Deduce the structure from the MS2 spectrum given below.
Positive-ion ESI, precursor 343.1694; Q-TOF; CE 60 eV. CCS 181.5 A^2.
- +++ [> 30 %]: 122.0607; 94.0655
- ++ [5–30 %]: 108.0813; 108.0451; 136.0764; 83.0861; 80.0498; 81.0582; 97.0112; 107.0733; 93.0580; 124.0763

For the [M+H]+ case the neutral comes to 343.1694 - 1.0073 = 342.1621 Da.
formula_candidates=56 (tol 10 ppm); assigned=C16H26N2O4S; error=+2.3 ppm; rdbe=5
Peak-by-peak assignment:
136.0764 C8H10NO+, loss of C8H17NO3S
122.0607 C7H8NO+, loss of C9H19NO3S
108.0813 C7H10N+, loss of C9H17NO4S
108.0451 C6H6NO+, loss of C10H21NO3S
94.0655 C6H8N+, loss of C10H19NO4S
83.0861 C6H11+, loss of C10H16N2O4S
80.0498 C5H6N+, loss of C11H21NO4S
Explained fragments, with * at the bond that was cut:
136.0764 *N(*)C(=O)CC(C)(C)C1CC1
83.0861 *C(C)(C)C1CC1
The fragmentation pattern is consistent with CNC(=O)C1CCS(=O)(=O)C12CN(C(=O)CC(C)(C)C1CC1)C2, formula C16H26N2O4S.
